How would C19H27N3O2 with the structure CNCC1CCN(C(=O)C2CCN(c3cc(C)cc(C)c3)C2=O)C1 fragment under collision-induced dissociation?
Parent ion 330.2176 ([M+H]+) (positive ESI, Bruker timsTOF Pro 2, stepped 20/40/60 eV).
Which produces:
Minor (<5%) | 132.081 144.082 145.090 146.061 160.113 201.079
Moderate (5-30%) | 84.081 105.070 188.108
Major (>30%) | 115.124 216.103 330.217
Ion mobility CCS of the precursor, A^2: 184.1
